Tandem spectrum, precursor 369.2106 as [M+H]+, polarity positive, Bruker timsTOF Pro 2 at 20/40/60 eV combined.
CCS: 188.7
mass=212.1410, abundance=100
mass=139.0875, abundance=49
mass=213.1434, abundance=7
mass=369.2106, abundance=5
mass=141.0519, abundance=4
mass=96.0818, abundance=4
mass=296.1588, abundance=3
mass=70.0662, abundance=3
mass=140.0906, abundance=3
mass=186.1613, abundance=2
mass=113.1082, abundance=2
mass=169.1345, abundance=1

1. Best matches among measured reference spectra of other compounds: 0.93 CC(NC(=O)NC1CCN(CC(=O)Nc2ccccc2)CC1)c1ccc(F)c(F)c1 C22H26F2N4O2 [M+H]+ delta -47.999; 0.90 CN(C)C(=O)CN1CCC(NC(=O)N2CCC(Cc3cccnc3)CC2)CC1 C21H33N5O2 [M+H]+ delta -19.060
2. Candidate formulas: C18H26F2N4O2 (+2.6 ppm), C17H30F2O6 (+6.2 ppm), C17H34ClFN2OS (-8.5 ppm); 48 CHNOPSFCl formulas within 10 ppm
3. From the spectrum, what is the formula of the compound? C18H26F2N4O2
4. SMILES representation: CC(NC(=O)NC1CCN(CC(=O)N(C)C)CC1)c1ccc(F)c(F)c1
